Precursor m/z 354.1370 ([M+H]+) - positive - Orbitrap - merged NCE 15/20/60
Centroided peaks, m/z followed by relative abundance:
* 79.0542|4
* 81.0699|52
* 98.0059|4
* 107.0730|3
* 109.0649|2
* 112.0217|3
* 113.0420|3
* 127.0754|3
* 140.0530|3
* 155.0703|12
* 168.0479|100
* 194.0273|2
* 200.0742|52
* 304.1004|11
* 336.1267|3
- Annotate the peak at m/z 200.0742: C9H14NO2S+
- Proposed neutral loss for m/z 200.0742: C8H10O3
- Formula: C17H23NO5S
- Which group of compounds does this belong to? Thiophenes / Thiophene carboxylic acids and derivatives
- Resolved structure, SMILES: CCCc1cc(C(=O)OC)c(NC(=O)C2CCCCC2C(=O)O)s1
